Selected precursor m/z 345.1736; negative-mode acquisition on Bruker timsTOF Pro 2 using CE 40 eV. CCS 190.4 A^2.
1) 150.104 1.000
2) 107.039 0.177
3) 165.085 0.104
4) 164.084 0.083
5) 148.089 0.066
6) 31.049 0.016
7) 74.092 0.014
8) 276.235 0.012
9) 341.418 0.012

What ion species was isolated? [M-H]-
Formulas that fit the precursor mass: C11H23FN10S (-0.9 ppm), C18H23FN4O2 (+1.1 ppm), C10H28ClFN8S (-6.2 ppm); 42 CHNOPSFCl formulas within 10 ppm
Predicted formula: C18H23FN4O2
Connectivity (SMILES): C1CC(c2c[nH]cn2)CCN1C(=O)NCC(OC)c1ccc(F)cc1
